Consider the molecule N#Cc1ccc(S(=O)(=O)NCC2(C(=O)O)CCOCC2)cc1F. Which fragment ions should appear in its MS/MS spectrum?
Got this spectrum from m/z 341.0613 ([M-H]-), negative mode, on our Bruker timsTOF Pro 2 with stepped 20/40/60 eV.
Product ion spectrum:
peakList = [
    (135.0360, 100),
    (198.9984, 99),
    (341.0624, 42),
    (115.0299, 8)
]
CCS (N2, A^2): 172.2
